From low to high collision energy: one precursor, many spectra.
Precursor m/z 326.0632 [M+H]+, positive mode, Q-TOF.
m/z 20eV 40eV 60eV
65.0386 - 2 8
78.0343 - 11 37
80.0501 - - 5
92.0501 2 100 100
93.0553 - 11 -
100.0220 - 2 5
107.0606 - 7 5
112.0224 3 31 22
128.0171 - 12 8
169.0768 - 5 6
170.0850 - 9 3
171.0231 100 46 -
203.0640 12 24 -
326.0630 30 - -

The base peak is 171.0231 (C6H7N2O2S+) when the collision energy is low and 92.0501 (C6H6N+) when it is high.
Which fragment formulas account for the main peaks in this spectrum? 171.0231 C6H7N2O2S+; 112.0224 C5H6NS+; 92.0501 C6H6N+; 78.0343 C5H4N+. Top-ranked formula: C13H15N3O3S2. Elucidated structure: CC(=O)NCc1ccc(S(=O)(=O)NCc2ccccn2)s1. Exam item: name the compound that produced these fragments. N-[(5-{[(pyridin-2-yl)methyl]sulfamoyl}thiophen-2-yl)methyl]acetamide.
